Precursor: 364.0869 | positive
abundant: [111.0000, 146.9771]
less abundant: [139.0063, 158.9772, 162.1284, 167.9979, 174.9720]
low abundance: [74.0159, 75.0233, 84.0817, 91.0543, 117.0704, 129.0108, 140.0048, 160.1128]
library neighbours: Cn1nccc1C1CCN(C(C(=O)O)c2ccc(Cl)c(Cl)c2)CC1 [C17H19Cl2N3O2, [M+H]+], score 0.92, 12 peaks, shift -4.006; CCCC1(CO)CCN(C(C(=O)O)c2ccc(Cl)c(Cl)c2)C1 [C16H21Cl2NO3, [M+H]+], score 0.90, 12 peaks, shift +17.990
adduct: [M+H]+
neutral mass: 363.0793
formula: C19H19Cl2NO2
fragments: 174.9720 C7H5Cl2O+; 162.1284 C11H16N+; 158.9772 C7H5Cl2+; 146.9771 C6H5Cl2+; 111.0000 C6H4Cl+
diagnostic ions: 91.0543 = benzyl/tropylium, 84.0817 = tetrahydropyridinium (piperidine type)
smiles: O=C(O)C(c1ccc(Cl)c(Cl)c1)N1CCC(c2ccccc2)CC1
name: 2-(3,4-dichlorophenyl)-2-(4-phenylpiperidin-1-yl)acetic acid
instrument: Bruker timsTOF Pro 2
collision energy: 60 eV
ccs: 190.1
